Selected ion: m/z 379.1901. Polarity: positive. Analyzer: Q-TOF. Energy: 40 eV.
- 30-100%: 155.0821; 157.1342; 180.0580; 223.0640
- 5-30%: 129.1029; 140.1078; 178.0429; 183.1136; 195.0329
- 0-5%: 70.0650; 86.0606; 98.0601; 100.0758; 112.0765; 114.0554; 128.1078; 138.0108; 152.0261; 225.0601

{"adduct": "[M+H]+", "formula": "C19H27ClN4O2", "smiles": "O=C(NC1CCN(c2ccc(Cl)cc2)C1)N1CCC(N2CCOCC2)C1", "name": "N-[1-(4-chlorophenyl)pyrrolidin-3-yl]-3-(morpholin-4-yl)pyrrolidine-1-carboxamide"}
